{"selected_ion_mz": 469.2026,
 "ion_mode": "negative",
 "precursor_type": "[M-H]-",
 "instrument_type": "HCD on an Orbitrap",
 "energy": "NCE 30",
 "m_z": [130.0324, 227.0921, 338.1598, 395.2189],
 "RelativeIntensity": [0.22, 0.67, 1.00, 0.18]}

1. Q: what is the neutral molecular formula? C23H30N6O3S
2. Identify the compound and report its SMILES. c12ccc(C(=O)NC3CCCC3)cc1n1c(SCC(=O)NC(C)C)nnc1n(CCC)c2=O
